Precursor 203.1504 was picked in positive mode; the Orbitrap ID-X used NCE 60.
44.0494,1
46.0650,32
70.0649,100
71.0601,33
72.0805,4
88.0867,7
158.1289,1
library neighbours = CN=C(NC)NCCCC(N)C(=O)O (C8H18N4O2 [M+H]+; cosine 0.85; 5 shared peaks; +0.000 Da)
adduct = [M+H]+
formula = C8H18N4O2
fragments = 88.0867 C3H10N3+, 72.0805 C4H10N+, 71.0601 C3H7N2+, 70.0649 C4H8N+, 46.0650 C2H8N+
class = Amino acids, peptides, and analogues
np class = Amino acids and Peptides; Small peptides; Aminoacids
smiles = C(CCN=C(N)N(C)C)C(N)C(=O)O
name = (2S)-2-amino-5-[(N,N-dimethylcarbamimidoyl)amino]pentanoic acid
reported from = Vicia faba, Caenorhabditis elegans
